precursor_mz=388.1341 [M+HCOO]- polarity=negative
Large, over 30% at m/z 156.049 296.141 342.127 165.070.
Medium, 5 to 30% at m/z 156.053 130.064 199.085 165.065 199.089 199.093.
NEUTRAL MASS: 343.1354
FORMULA: C18H21N3O2S
SMILES: c1cccc2cc(C(=O)N3CSCC3C(=O)NCC3CC3)n(C)c12
INSTRUMENT: Bruker timsTOF Pro 2
COLLISION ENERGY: 20 eV
CCS: 185.6
